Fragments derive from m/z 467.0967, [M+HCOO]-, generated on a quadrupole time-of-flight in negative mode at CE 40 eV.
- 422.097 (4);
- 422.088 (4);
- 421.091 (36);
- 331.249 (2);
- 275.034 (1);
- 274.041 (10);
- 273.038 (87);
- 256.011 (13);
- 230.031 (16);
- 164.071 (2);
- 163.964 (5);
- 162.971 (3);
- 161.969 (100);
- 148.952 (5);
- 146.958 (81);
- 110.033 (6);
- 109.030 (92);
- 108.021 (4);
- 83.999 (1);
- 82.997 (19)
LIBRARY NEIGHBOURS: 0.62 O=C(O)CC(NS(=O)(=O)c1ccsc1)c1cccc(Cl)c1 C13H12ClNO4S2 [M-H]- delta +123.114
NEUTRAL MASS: 422.0970
FORMULA: C19H22N2O5S2
FRAGMENTS: 421.091 C19H21N2O5S2-, 161.969 C4H4NO2S2-, 146.958 C4H3O2S2-, 109.030 C6H5O2-, 82.997 C4H3S-
SMILES: O=C(NCC1COc2ccccc2O1)C1CCN(S(=O)(=O)c2cccs2)CC1
NAME: N-[(2,3-dihydro-1,4-benzodioxin-2-yl)methyl]-1-(thiophene-2-sulfonyl)piperidine-4-carboxamide
